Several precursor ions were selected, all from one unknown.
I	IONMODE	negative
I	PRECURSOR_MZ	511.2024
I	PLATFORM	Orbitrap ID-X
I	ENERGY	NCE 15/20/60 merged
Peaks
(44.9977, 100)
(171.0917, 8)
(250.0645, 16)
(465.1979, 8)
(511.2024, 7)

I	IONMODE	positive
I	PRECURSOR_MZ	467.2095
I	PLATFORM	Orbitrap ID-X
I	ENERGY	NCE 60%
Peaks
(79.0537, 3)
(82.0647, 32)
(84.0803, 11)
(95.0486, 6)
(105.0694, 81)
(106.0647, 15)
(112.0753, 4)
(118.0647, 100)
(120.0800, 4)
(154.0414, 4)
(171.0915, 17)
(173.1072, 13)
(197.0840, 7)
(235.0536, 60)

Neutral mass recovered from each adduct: 466.2042 from 511.2024 as [M+HCOO]-; 466.2022 from 467.2095 as [M+H]+.
formula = C25H30N4O3S
fragments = from the [M+H]+ precursor, 235.0536 C11H11N2O2S+, 171.0915 C11H11N2+, 118.0647 C8H8N+, 105.0694 C8H9+, 82.0647 C5H8N+
smiles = O=S(=O)(c1c(C)nn(-c2ccccc2)c1C)N1CCC(C(=O)NCCc2ccccc2)CC1
